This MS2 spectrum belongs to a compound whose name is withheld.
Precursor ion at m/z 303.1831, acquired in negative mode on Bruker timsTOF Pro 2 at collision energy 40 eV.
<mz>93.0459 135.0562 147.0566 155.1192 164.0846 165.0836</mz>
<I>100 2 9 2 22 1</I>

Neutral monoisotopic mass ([M-H]-): 303.1831 + 1.0073 = 304.1904 Da
Taking C16H24N4O2 from the 12 candidates at 10 ppm (+1.5 ppm error, RDBE 7).
Going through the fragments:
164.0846 C8H10N3O-, loss of C8H13NO
147.0566 C8H7N2O-, loss of C8H16N2O
93.0459 C5H5N2-, loss of C11H18N2O2
Substructures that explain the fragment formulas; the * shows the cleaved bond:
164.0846 *NCCC(=O)Nc1cccnc1
147.0566 *CCC(=O)Nc1cccnc1
93.0459 *Nc1cccnc1
Output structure O=C(CCC1CCNCC1)NCCC(=O)Nc1cccnc1, formula C16H24N4O2.
